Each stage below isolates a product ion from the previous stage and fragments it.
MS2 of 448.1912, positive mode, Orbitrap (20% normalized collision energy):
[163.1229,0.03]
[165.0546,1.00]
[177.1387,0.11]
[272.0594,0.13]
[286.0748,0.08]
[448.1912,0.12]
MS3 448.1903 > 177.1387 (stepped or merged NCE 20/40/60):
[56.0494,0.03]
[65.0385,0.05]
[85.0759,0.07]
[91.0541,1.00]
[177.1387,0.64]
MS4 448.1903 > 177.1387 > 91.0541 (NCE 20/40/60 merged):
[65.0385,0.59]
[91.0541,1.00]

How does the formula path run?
C22H30N3O5S+ -(C11H13NO5S)-> C11H17N2+ -(C4H10N2)-> C7H7+
- What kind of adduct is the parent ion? [M+H]+
- Molecular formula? C22H29N3O5S
- Write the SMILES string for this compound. COc1cccc(OC)c1C(=O)NCCS(=O)(=O)N1CCN(Cc2ccccc2)CC1
